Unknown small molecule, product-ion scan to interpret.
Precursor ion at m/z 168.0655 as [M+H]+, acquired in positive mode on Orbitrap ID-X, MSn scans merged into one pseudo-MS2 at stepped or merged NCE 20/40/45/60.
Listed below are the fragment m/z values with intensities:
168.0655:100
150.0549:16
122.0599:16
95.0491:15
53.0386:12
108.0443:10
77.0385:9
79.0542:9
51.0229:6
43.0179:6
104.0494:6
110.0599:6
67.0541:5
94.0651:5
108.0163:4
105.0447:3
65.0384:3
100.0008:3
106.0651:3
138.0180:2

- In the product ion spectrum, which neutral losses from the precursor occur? H2O (water) to 150.0549; CH2O2 (formic acid (or H2O + CO)) to 122.0599
- Which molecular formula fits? C8H9NO3
- Structural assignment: O=C(O)c1c(C)cc(=O)[nH]c1C
